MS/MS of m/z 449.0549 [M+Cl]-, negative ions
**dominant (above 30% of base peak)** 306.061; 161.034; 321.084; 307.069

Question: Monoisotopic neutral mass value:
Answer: 414.0861
Question: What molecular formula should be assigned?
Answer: C18H17F3N2O4S
Question: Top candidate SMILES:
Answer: COc1ccc(N2CCCS2(=O)=O)cc1NC(=O)c1cccc(C(F)(F)F)c1
Question: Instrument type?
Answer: Orbitrap ID-X
Question: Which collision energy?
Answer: 60% (normalized)
